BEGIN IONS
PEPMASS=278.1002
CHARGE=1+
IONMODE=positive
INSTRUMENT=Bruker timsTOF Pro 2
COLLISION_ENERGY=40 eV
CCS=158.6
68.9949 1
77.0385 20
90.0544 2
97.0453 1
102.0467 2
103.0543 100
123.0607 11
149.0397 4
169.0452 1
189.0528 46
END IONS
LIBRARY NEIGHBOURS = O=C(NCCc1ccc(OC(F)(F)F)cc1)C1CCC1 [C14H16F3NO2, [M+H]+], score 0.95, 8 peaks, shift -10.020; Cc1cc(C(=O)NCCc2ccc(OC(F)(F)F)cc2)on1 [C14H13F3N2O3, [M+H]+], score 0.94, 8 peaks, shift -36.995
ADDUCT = [M+H]+
FORMULA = C12H14F3NO3
DIAGNOSTIC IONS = 77.0385 = phenyl
SMILES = COCC(=O)NC(C)c1ccc(OC(F)(F)F)cc1
